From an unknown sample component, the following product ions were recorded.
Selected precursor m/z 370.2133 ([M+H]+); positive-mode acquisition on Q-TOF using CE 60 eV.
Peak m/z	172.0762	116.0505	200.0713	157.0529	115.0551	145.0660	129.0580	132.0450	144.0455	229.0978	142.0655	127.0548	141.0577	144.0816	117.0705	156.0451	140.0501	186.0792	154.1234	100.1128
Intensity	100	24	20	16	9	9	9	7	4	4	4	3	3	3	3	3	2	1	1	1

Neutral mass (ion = [M+H]+): 370.2133 - 1.0073 = 369.2060 Da.
Mass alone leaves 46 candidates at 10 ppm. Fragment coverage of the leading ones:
C14H27N9OS +0.3 ppm, 87%
C21H27N3O3 +2.1 ppm, 100%
C15H28N7O2P +4.9 ppm, 87%
C26H27NO -8.8 ppm, 89%
Evidence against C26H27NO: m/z 200.0713 is matched only by C12H10NO2+ from C21H27N3O3.
Record: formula C21H27N3O3; mass accuracy +2.1 ppm; RDBE 10; chosen by fragment support.
Interpretation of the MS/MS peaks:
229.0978 C13H13N2O2+, loss of C8H15NO
200.0713 C12H10NO2+, loss of C9H18N2O
172.0762 C11H10NO+, loss of C10H18N2O2
157.0529 C10H7NO+, loss of C11H21N2O2
129.0580 C9H7N+, loss of C12H21N2O3
Interpreted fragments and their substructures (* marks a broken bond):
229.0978 *CNC(=O)c1cc2cc(OC)ccc2nc1C
200.0713 *C(=O)c1cc2cc(OC)ccc2nc1C
172.0762 *c1cc2cc(OC)ccc2nc1C
Solution: N-[3-(azepan-1-yl)-3-oxopropyl]-6-methoxy-2-methylquinoline-3-carboxamide (C21H27N3O3), SMILES C1CCCCN(C(=O)CCNC(=O)c2cc3cc(OC)ccc3nc2C)C1.
